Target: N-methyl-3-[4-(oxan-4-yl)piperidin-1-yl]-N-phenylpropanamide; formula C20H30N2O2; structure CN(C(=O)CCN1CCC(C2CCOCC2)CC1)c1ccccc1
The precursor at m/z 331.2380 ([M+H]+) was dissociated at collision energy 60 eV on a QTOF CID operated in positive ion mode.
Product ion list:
High | 182.1543, 96.0810, 70.0656
Mid | 95.0858, 152.1439, 79.0547, 93.0702, 77.0388, 81.0705, 91.0544, 67.0545, 154.1231, 105.0700, 98.0968, 107.0856, 122.0962
CCS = 190.1
